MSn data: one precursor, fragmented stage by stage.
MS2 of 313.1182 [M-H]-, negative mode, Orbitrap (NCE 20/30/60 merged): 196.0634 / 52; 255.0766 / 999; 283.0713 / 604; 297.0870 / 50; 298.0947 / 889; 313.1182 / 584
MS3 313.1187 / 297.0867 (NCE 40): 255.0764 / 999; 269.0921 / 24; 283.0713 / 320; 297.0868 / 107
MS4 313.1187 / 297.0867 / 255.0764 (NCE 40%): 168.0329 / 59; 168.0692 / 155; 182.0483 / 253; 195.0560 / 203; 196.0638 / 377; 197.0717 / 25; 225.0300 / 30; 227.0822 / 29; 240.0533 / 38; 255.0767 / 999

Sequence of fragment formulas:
C17H17N2O4-, minus CH4 gives C16H13N2O4-, minus C2H2O gives C14H11N2O3-
1. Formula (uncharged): C17H18N2O4
2. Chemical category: Pyridoindoles
3. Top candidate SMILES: CCc1c(C(=O)OC)ncc2[nH]c3cc(OC)c(OC)cc3c12
4. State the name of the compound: DMCM
